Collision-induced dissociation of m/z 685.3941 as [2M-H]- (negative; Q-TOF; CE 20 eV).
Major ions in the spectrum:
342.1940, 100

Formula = C18H25N5O2
